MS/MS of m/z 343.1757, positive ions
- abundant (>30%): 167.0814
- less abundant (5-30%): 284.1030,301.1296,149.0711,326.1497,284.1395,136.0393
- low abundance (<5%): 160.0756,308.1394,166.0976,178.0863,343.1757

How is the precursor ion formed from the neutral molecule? [M+H]+
Possible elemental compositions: C18H22N4O3 (-2.2 ppm), C9H24FN8O3P (-2.6 ppm), C18H25ClF2N2 (+2.9 ppm), C11H27N4O6P (+4.7 ppm); 26 CHNOPSFCl formulas within 5 ppm
Formula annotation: C18H22N4O3
Which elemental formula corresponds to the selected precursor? C18H23N4O3+
In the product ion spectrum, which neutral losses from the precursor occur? H3N (ammonia) to 326.1497; C3H6 (propene) to 301.1296
Propose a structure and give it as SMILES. CC(C)Oc1ccc(NC(=O)c2cc(C3CC3)n(C)n2)cc1C(N)=O
Instrument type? Orbitrap ID-X
CE: NCE 20%
